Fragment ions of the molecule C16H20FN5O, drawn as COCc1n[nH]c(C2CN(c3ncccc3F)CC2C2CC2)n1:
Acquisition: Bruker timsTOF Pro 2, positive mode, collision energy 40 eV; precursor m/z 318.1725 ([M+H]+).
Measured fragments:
79.055 (14), 91.055 (19, C7H7+), 96.025 (15, C5H3FN+), 113.051 (20, C5H6FN2+), 118.066 (13), 120.056 (17), 125.052 (100, C6H6FN2+), 133.064 (30), 134.071 (26, C7H8N3+), 139.067 (12, C7H8FN2+), 147.080 (24), 162.103 (85), 163.068 (91, C9H8FN2+), 174.103 (14, C10H12N3+), 175.067 (18, C10H8FN2+), 176.071 (11), 177.083 (16, C10H10FN2+), 189.083 (12, C11H10FN2+), 205.114 (64, C12H14FN2+), 232.126 (15)
Ion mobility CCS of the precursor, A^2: 173.3
